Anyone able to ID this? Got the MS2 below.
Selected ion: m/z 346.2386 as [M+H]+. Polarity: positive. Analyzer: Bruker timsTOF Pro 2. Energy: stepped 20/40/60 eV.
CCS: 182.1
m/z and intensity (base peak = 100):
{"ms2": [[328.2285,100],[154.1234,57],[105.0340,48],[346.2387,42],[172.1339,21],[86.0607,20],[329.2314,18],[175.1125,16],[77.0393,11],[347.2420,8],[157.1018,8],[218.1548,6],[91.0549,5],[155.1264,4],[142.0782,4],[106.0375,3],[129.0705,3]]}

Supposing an [M+H]+ ion, M works out to 346.2386 - 1.0073 = 345.2313 Da.
Mass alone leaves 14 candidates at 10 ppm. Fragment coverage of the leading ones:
C14H31N7OS +0.7 ppm, 55%
C21H31NO3 +2.7 ppm, 87%
C11H29F2N7O3 +3.9 ppm, 33%
C15H32N5O2P +5.7 ppm, 34%
C14H28FN7O2 +7.2 ppm, 32%
Looks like C21H31NO3 is the answer: fragments fit, +2.7 ppm, RDBE 7.
MS2 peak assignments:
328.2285 C21H30NO2+, loss of water (H2O)
175.1125 C12H15O+, loss of C9H17NO2
172.1339 C9H18NO2+, loss of C12H14O
154.1234 C9H16NO+, loss of C12H16O2
86.0607 C4H8NO+, loss of C17H24O2
Structural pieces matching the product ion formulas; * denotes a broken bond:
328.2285 *C1CCCC1C1COCCN1C(=O)CCC(C)(C)c1ccccc1
175.1125 *C(=O)CCC(C)(C)c1ccccc1
172.1339 *N1CCOCC1C1CCCC1O
154.1234 *C1CCCC1C1COCCN1*
Confirmed: CC(C)(CCC(=O)N1CCOCC1C1CCCC1O)c1ccccc1 (C21H31NO3).
